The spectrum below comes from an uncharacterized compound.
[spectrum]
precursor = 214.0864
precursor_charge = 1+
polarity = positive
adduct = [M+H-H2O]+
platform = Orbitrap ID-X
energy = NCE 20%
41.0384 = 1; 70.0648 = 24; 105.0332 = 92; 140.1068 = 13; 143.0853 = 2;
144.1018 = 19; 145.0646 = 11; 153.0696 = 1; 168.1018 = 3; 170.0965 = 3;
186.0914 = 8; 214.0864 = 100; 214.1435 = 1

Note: [M+H-H2O]+ assumed; M = 214.0864 + 17.0033 = 231.0897 Da.
Accurate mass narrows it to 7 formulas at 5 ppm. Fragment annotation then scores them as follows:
C5H15ClFN5O2 -0.6 ppm, 71%
C13H13NO3 +0.6 ppm, 80%
C6H13N7OS -2.3 ppm, 14%
C10H14FNO4 -4.3 ppm, 66%
C8H14ClN5O +4.3 ppm, 14%
The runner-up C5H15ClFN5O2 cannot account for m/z 170.0965, which C13H13NO3 explains as C12H12N+.
Best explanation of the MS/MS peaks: C13H13NO3 (+0.6 ppm, RDBE 8).
Key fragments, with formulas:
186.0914 C12H12NO+, loss of carbon monoxide (CO)
145.0646 C10H9O+, loss of C3H3NO
105.0332 C7H5O+, loss of C6H7NO; benzoyl
70.0648 C4H8N+, loss of C9H4O2; pyrrolinium (proline/pyrrolidine immonium)
Fragment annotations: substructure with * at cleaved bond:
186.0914 *C12CC(CN1C(=O)c1ccccc1)C2
105.0332 *C(=O)c1ccccc1
Result: 2-benzoyl-2-azabicyclo[2.1.1]hexane-1-carboxylic acid | C13H13NO3 | O=C(c1ccccc1)N1CC2CC1(C(=O)O)C2
